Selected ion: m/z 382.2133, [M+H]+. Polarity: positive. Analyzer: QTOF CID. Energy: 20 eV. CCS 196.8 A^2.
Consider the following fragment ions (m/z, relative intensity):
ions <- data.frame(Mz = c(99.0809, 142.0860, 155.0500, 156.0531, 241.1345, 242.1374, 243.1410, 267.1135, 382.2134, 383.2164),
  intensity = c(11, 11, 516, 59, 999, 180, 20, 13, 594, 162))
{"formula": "C22H27N3O3", "smiles": "CC(NC(=O)N1CCN(C(=O)c2cccc3ccccc23)CC1)C1CCCO1"}
